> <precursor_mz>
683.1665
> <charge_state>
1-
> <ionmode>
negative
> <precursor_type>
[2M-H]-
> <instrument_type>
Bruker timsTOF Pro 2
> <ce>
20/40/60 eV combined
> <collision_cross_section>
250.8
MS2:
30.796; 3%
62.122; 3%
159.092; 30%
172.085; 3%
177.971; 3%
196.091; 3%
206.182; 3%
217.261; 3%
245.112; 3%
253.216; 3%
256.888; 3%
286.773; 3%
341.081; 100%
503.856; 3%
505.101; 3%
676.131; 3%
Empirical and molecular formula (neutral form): C17H15ClN4O2. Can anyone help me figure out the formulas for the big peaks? 341.081 C17H14ClN4O2-. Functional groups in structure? amide, phenol, benzene ring, aryl chloride. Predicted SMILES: CC(NC(=O)c1ccc(O)c(Cl)c1)c1cn(-c2ccccc2)nn1. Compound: 3-chloro-4-hydroxy-N-[1-(1-phenyl-1H-1,2,3-triazol-4-yl)ethyl]benzamide.
